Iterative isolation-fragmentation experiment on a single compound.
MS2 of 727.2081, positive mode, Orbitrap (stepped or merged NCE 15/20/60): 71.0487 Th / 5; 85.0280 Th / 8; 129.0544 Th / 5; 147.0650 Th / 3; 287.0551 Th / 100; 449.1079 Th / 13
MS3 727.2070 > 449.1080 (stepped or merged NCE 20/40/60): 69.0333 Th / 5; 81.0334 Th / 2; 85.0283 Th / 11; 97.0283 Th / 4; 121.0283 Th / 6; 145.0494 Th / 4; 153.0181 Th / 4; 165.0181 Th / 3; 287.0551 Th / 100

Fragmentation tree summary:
C32H39O19+ -(C11H18O8)-> C21H21O11+
Question: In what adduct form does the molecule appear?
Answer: [M+H]+
Question: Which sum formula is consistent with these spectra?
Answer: C32H38O19
Question: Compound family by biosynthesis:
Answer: Shikimates and Phenylpropanoids / Flavonoids / Flavonols
Question: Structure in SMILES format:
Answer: CC1OC(OCC2OC(Oc3c(-c4ccc(O)cc4)oc4cc(O)cc(O)c4c3=O)C(OC3OCC(O)C(O)C3O)C(O)C2O)C(O)C(O)C1O
Question: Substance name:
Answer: Camelliaside B
